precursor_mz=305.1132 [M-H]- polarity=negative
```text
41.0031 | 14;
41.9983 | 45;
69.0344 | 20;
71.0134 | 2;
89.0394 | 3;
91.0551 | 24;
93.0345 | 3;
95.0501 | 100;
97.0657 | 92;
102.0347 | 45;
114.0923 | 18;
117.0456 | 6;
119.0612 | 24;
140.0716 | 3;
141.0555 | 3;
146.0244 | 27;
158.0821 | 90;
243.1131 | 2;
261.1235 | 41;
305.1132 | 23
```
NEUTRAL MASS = 306.1216
FORMULA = C15H18N2O5
PRECURSOR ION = C15H17N2O5-
DIAGNOSTIC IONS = 41.9983 = cyanate
CLASS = Benzene and substituted derivatives / Benzoic acids and derivatives
NAME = IDE1
SMILES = c1(C=NNC(=O)CCCCCC(=O)O)ccccc1C(=O)O
INSTRUMENT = Orbitrap ID-X, MSn scans merged into one pseudo-MS2
COLLISION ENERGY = merged NCE 20/30/40/60
